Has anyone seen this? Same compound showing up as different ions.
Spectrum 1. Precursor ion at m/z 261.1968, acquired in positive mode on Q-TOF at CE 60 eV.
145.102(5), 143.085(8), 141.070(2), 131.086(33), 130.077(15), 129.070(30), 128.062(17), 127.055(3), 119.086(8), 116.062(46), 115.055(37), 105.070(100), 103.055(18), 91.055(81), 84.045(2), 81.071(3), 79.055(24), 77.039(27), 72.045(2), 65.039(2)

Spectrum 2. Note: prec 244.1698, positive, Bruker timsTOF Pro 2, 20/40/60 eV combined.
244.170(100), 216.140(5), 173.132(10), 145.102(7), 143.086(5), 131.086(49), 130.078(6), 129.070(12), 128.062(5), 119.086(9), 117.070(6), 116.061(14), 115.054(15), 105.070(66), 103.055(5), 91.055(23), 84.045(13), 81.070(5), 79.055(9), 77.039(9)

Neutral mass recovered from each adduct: 260.1895 from 261.1968 as [M+H]+, 260.1891 from 244.1698 as [M+H-NH3]+.
Chemical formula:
C16H24N2O
Top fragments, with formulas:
from the [M+H-NH3]+ precursor, 131.086 C10H11+, 116.061 C9H8+, 115.054 C9H7+, 105.070 C8H9+, 91.055 C7H7+
Please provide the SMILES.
CCC1C(c2ccc(C)cc2)CCN1C(=O)CCN
Name:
3-amino-1-[2-ethyl-3-(4-methylphenyl)pyrrolidin-1-yl]propan-1-one
